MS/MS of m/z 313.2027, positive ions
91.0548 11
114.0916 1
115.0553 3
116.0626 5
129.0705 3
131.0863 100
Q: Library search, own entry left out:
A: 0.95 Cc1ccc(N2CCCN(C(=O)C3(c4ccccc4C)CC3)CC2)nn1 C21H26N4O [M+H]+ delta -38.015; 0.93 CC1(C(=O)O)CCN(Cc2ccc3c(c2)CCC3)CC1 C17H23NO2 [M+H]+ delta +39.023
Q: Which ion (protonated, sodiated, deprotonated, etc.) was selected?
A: [M+H]+
Q: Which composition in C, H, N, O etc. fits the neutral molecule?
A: C18H24N4O
Q: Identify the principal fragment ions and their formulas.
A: 131.0863 C10H11+, 116.0626 C9H8+, 91.0548 C7H7+
Q: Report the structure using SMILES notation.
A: OC1(Cn2ccnn2)CCCN(Cc2ccc3c(c2)CCC3)C1
Q: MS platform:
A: Bruker timsTOF Pro 2
Q: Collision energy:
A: 40 eV
Q: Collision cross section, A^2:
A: 173.5
